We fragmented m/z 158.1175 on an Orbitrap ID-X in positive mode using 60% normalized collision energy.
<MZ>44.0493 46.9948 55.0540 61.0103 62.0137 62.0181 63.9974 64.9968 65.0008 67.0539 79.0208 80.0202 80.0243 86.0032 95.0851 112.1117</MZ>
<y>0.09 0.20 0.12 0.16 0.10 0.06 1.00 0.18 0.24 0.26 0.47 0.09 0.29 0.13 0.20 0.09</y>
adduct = [M+H]+
neutral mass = 157.1103
formula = C8H15NO2
class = Carboxylic acids and derivatives
smiles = O=C(O)C1(N)CCCCC1C
